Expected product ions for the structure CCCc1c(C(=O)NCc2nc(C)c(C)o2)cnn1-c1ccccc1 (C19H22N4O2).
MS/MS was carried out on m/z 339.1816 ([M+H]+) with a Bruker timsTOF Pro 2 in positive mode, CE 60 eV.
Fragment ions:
183.056 999 C11H7N2O+
184.064 675 C11H8N2O+
169.077 655 C11H9N2+
143.071 558
144.078 536
130.066 469
77.039 394 C6H5+
156.071 373
213.103 371 C13H13N2O+
197.072 296 C12H9N2O+
116.051 275
155.061 265 C10H7N2+
158.093 264
157.076 253 C10H9N2+
117.058 224
Collision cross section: 187.4
